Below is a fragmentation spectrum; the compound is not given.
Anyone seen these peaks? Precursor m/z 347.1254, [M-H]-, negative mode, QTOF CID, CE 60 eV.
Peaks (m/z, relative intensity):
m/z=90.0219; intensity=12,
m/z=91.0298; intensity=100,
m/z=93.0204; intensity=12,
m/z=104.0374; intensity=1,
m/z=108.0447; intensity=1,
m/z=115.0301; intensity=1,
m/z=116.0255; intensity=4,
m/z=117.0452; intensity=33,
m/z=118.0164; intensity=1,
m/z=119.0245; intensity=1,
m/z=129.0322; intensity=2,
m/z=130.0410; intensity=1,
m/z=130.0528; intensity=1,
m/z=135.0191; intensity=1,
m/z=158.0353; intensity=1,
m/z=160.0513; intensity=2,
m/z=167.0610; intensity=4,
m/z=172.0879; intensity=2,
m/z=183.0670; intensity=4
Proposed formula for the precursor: C18H15N6O2-. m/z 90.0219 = C5H2N2-. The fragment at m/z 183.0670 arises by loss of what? C8H8N2O2. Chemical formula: C18H16N6O2. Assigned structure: c1cccc(-n2ncnc2C2COCCN2C(=O)c2cc(C#N)c[nH]2)c1.
